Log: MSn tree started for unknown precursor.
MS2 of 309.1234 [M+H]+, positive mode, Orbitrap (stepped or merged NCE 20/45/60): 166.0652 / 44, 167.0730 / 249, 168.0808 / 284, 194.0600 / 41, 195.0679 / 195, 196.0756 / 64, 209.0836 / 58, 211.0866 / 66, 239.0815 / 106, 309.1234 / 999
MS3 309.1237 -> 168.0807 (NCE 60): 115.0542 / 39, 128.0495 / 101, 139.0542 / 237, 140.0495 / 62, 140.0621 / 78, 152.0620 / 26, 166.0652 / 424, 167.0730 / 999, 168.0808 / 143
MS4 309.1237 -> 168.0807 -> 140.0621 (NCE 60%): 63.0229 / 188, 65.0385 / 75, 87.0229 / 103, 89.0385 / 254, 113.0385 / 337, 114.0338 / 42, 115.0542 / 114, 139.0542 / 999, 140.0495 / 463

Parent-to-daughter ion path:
C18H17N2O3+ -(C6H7NO3)-> C12H10N+ -(CH2N)-> C11H8+
Q: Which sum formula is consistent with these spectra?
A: C18H16N2O3
Q: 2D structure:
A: C1CC(NC(=O)c2cc(-c3ccco3)nc3ccccc23)CO1
